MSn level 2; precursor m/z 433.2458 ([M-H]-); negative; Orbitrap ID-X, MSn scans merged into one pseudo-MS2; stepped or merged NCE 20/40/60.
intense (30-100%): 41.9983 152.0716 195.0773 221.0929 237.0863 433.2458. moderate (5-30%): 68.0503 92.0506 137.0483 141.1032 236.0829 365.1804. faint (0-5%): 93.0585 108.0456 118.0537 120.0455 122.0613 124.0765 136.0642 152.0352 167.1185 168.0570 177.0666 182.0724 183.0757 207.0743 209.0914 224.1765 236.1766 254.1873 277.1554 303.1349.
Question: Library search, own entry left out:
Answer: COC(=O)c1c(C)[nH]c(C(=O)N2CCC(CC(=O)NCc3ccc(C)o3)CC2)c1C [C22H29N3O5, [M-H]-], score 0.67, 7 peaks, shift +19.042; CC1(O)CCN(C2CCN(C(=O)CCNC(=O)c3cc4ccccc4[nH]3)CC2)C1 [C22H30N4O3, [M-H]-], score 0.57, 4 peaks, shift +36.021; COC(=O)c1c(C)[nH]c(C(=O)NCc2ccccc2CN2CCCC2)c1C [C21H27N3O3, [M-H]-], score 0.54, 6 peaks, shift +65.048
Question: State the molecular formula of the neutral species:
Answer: C22H34N4O5
Question: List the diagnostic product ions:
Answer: 41.9983 = cyanate
Question: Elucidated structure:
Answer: C1COCCN1CCNC(=O)CC1CCN(C(=O)c2[nH]c(C)c(C(=O)OC)c2C)CC1
